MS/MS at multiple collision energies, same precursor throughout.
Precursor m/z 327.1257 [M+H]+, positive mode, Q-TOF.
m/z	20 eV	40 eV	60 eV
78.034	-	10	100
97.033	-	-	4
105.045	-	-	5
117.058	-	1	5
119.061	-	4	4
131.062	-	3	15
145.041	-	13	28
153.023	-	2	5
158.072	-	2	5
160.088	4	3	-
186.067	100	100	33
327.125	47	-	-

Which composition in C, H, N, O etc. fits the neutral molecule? C17H15FN4O2
Annotation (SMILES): COc1ccc(F)cc1NC(=O)c1cnn(-c2ccccn2)c1C
